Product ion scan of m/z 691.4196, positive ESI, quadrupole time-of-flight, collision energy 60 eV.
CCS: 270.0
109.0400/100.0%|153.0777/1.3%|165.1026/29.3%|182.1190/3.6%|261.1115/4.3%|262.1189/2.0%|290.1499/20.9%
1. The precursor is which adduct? [2M+H]+
2. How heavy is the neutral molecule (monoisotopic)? 345.2052
3. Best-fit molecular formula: C19H27N3O3
4. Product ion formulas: 290.1499 C15H20N3O3+, 182.1190 C10H16NO2+, 165.1026 C9H13N2O+, 109.0400 C5H5N2O+
5. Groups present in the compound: amide, benzene ring, pyrazole
6. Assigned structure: CCOc1ccc(OCC)c(NC(=O)c2cnn(C(C)(C)C)c2C)c1
7. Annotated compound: 1-tert-butyl-N-(2,5-diethoxyphenyl)-5-methyl-1H-pyrazole-4-carboxamide
